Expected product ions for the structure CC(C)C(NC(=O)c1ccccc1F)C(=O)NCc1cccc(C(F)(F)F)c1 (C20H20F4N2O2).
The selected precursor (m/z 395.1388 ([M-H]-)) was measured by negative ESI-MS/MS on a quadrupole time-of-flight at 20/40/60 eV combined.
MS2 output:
- Tall: 256.0473 / 299.1021 / 395.1397
- Medium: 95.0304 / 97.0047 / 145.0268 / 174.0926 / 375.1320
- Short: 75.0245 / 125.0355 / 159.0421 / 276.0645
